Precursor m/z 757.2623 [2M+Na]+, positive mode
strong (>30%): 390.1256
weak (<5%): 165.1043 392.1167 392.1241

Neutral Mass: 367.1354
Formula: C20H21N3O2S
Rdbe: 12
Smiles: COc1cccc(-c2nc(C(=O)N(C)c3cccc(SC)c3)c(C)[nH]2)c1
Name: 2-(3-methoxyphenyl)-N,5-dimethyl-N-[3-(methylsulfanyl)phenyl]-1H-imidazole-4-carboxamide
Instrument: Bruker timsTOF Pro 2
Collision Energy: 20/40/60 eV combined
Ccs: 274.8
